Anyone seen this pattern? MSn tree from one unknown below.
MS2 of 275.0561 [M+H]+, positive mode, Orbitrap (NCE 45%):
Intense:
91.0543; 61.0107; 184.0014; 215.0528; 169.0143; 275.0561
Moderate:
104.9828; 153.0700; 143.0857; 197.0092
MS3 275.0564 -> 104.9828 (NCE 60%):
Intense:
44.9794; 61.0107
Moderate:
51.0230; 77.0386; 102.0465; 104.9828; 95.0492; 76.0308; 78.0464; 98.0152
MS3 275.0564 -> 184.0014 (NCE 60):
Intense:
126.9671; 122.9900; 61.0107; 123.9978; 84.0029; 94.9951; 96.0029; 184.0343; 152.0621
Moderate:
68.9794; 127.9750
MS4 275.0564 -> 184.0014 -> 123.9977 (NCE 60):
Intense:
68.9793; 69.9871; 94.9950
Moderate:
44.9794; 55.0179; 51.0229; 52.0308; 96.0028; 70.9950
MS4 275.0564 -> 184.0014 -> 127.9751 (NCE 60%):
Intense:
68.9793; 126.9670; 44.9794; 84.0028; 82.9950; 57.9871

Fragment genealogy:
C15H15OS2+ -(C12H10O)-> C3H5S2+
C15H15OS2+ -(C7H7)-> C8H8OS2+ -(C2H4S)-> C6H4OS+
C15H15OS2+ -(C7H7)-> C8H8OS2+ -(C3H4O)-> C5H4S2+
{"formula": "C15H14OS2", "smiles": "O=C1C(=Cc2ccccc2)CCC1=C1SCCS1"}
